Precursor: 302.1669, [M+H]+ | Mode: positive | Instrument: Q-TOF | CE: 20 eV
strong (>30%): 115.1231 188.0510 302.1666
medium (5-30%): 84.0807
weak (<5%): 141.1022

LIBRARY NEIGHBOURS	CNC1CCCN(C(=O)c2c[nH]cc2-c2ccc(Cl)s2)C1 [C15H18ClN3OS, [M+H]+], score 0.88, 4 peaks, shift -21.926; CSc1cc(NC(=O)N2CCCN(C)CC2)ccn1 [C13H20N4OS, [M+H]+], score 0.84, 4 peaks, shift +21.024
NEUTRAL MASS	301.1590
CANDIDATE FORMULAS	C9H22ClF2N7 (+1.0 ppm), C14H21F2N3O2 (-1.9 ppm), C17H20FN3O (+1.9 ppm), C17H23N3S (-5.5 ppm); 21 CHNOPSFCl formulas within 10 ppm
FORMULA	C17H20FN3O
RDBE	9
SMILES	CNCC1CCN(C(=O)c2c[nH]cc2-c2ccc(F)cc2)C1
